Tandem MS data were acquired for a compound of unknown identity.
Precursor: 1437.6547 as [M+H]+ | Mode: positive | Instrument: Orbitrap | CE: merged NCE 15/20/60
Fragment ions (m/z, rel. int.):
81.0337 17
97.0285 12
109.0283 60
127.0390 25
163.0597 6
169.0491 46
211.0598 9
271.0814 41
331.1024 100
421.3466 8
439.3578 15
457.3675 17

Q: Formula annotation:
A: C67H104O33
Q: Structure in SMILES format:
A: CC(=O)OCC1OC(OC2C(O)COC(OC3C(O)C(C)(C)CC4C5=CCC6C7(C)CCC(OC8OC(C(=O)O)C(O)C(O)C8OC8OC(CO)C(O)C(O)C8OC8OC(CO)C(O)C(O)C8O)C(C)(CO)C7CCC6(C)C5(C)CCC43C)C2O)C(OC(C)=O)C(OC(C)=O)C1OC(C)=O
Q: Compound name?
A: soyasaponin Ab
